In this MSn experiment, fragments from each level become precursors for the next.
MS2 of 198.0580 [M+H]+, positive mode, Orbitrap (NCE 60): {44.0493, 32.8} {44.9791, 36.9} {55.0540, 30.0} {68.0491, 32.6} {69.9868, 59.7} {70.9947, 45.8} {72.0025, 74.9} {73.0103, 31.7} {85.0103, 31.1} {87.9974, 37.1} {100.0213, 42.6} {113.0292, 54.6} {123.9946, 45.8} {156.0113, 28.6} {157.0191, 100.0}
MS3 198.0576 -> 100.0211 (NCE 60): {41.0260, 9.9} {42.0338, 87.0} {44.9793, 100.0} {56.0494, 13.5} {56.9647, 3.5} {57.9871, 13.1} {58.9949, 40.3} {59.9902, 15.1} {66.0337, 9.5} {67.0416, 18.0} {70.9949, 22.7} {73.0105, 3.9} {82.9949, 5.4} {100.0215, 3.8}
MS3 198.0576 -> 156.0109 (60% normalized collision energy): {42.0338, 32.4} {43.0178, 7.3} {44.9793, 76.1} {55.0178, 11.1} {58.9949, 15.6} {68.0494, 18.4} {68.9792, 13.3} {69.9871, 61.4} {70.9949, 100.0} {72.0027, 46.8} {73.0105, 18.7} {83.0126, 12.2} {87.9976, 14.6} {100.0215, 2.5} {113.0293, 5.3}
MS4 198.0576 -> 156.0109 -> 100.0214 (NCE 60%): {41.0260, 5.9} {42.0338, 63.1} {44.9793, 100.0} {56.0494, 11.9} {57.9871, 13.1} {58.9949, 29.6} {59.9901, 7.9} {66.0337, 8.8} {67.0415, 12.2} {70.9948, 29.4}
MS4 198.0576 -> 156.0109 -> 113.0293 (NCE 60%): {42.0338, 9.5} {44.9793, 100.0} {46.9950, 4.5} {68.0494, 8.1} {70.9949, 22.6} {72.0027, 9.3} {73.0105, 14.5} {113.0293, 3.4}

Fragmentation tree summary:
C9H12NO2S+ -(C5H6O2)-> C4H6NS+
C9H12NO2S+ -(C3H6)-> C6H6NO2S+ -(C2O2)-> C4H6NS+
FORMULA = C9H11NO2S
SMILES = Cc1nc(CC2CC2)sc1C(=O)O
